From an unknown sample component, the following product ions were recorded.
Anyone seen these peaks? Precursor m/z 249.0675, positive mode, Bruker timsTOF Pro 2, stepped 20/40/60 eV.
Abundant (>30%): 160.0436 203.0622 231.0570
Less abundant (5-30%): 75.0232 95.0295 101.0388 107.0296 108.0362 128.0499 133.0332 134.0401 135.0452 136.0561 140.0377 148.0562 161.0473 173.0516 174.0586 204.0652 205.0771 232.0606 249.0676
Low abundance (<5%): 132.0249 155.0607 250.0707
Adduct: [M+H]+
Neutral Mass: 248.0597
Precursor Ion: C12H10FN2O3+
Fragments: 231.0570 C12H8FN2O2+; 205.0771 C11H10FN2O+; 203.0622 C11H8FN2O+; 160.0436 C9H5FN2+; 95.0295 C6H4F+
Neutral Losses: H2O (water) to 231.0570, CO2 (carbon dioxide) to 205.0771, CH2O2 (formic acid (or H2O + CO)) to 203.0622
Formula: C12H9FN2O3
Rdbe: 9
Groups: carboxylic acid, benzene ring, aryl fluoride
Smiles: Cc1cc(=O)c(C(=O)O)nn1-c1ccccc1F
